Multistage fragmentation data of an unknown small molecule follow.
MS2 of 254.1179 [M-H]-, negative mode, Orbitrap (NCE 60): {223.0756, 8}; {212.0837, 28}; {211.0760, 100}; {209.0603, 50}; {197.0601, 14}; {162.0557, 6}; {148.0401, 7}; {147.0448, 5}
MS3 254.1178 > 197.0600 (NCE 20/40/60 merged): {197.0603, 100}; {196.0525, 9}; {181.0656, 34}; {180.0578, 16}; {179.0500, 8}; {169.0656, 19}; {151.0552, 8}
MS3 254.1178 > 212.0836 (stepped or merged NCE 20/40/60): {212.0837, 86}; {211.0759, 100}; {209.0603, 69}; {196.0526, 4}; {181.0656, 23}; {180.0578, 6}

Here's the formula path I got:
C16H16NO2- -(C3H7N)-> C13H9O2-
C16H16NO2- -(C2H4N)-> C14H12O2-
1. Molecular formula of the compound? C16H17NO2
2. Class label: Benzazepines
3. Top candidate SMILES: N1CCc2cc(O)c(O)cc2C(c2ccccc2)C1
